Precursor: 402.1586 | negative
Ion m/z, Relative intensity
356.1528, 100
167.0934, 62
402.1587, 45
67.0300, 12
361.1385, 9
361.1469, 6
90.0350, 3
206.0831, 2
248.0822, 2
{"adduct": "[M+HCOO]-", "neutral_mass": "357.1601", "candidate_formulas": "C19H24N3O2P (-0.6 ppm), C18H20FN5O2 (+0.8 ppm), C11H28N5O4PS (+1.2 ppm), C15H24ClF4N3 (+2.5 ppm), C14H29Cl2N3O3 (+5.0 ppm); 51 CHNOPSFCl formulas within 10 ppm", "formula": "C18H20FN5O2", "smiles": "C(CNC(=O)NCCc1coc(-c2ccc(F)cc2)n1)Cn1ccnc1", "instrument": "Bruker timsTOF Pro 2", "collision_energy": "20/40/60 eV combined", "ccs": "199.0"}
